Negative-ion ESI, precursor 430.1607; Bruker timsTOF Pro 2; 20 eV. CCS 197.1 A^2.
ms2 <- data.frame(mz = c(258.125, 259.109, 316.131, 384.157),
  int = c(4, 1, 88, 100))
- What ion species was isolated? [M+HCOO]-
- Candidate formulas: C20H26ClF2NO2 (+1.3 ppm), C20H23N3O5 (-3.3 ppm), C18H28ClN3O2S (+8.9 ppm), C10H21F6N7O2 (-9.3 ppm); 86 CHNOPSFCl formulas within 10 ppm
- Provide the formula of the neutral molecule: C20H23N3O5
- What's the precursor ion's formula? C21H24N3O7-
- Exercise: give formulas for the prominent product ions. 384.157 C20H22N3O5-, 316.131 C16H18N3O4-, 258.125 C14H16N3O2-
- Structure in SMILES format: NC(=O)COc1cccc(CNC(=O)C2CCCCN2C(=O)c2ccco2)c1
- Identified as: N-{[3-(carbamoylmethoxy)phenyl]methyl}-1-(furan-2-carbonyl)piperidine-2-carboxamide
